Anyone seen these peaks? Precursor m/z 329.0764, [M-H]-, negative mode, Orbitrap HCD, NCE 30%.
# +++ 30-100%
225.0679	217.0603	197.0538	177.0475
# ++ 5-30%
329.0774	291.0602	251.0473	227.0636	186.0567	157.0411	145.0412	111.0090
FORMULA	C14H13F3N2O4
SMILES	O=C(O)C1CC1C(=O)Nc1ccccc1C(=O)NCC(F)(F)F
